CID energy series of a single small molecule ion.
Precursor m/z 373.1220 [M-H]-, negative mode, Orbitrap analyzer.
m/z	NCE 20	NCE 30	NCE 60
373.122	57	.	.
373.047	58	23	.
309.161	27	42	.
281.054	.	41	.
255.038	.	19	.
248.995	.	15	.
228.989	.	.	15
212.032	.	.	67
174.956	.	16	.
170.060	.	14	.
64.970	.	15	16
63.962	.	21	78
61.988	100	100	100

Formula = C19H22N2O4S
Smiles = COc1ccc(-c2cncc(C(=O)NCC3CCS(=O)(=O)CC3)c2)cc1
